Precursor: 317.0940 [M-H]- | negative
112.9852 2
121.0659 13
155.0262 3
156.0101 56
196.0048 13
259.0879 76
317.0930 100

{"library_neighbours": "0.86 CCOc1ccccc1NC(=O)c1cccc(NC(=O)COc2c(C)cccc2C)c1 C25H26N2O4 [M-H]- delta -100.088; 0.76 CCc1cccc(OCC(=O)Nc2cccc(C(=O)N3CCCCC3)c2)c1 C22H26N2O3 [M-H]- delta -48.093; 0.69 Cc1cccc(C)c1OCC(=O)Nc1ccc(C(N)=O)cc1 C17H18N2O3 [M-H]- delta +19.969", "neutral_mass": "318.1016", "candidate_formulas": "C16H15FN2O4 (-1.0 ppm), C18H19ClO3 (-3.1 ppm), C10H24FN2O2PS2 (+3.7 ppm); 34 CHNOPSFCl formulas within 5 ppm", "formula": "C16H15FN2O4", "fragments": "259.0879 C14H12FN2O2-; 196.0048 C8H3FNO4-; 121.0659 C8H9O-", "smiles": "c1(NC(=O)COc2ccc(CC)cc2)ccc(F)c([N+](=O)[O-])c1", "instrument": "Orbitrap ID-X", "collision_energy": "NCE 20%"}
